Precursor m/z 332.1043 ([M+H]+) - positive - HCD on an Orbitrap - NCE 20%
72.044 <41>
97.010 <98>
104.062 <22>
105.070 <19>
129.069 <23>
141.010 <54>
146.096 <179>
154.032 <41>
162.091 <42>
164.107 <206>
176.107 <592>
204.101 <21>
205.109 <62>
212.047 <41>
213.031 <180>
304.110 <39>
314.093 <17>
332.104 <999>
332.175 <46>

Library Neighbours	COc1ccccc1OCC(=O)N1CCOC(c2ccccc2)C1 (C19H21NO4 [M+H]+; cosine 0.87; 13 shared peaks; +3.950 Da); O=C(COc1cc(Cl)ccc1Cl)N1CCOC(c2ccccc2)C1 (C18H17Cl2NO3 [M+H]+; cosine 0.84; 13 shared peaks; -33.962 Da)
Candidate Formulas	C9H22N3O6PS (+1.0 ppm), C18H18ClNO3 (-1.5 ppm), C10H18N7O2PS (-3.0 ppm), C17H10FN7 (-3.5 ppm), C13H21ClF3NOS (-4.3 ppm); 35 CHNOPSFCl formulas within 5 ppm
Formula	C18H18ClNO3
Smiles	O=C(COc1ccc(Cl)cc1)N1CCOC(c2ccccc2)C1
